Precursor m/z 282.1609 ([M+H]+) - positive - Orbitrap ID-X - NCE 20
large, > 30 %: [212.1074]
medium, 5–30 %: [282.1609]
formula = C17H19N3O
groups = phenol; aniline nitrogen; benzene ring
smiles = N1=C(CN(c2ccc(C)cc2)c2cccc(O)c2)NCC1
name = phentolamine
